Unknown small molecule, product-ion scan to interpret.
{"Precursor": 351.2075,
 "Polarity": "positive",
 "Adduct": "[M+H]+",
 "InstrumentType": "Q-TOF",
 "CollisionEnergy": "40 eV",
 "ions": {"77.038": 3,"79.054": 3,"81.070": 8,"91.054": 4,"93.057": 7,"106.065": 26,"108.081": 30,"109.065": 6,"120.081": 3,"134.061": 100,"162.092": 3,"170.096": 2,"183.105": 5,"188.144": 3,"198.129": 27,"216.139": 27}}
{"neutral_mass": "350.1994", "precursor_ion": "C22H27N2O2+", "fragments": "216.139 C14H18NO+, 198.129 C14H16N+, 134.061 C8H8NO+, 108.081 C7H10N+, 106.065 C7H8N+", "formula": "C22H26N2O2", "rdbe": "11", "groups": "amide; benzene ring", "smiles": "CN(C(=O)C1CCC(C(=O)N(C)c2ccccc2)CC1)c1ccccc1", "name": "N1,N4-dimethyl-N1,N4-diphenylcyclohexane-1,4-dicarboxamide"}
